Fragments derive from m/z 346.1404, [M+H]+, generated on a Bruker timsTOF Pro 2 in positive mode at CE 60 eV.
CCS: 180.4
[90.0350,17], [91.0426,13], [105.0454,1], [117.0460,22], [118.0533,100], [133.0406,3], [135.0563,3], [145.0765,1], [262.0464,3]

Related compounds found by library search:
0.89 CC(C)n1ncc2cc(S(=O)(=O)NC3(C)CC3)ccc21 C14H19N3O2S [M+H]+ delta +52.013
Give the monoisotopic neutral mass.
345.1323
What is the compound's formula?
C15H21F2N3O2S
Annotate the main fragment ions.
262.0464 C9H10F2N3O2S+
What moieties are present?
sulfonamide, benzene ring, pyrazole
Propose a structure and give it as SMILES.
CC(C)N(CC(F)F)S(=O)(=O)c1ccc2c(cnn2C(C)C)c1
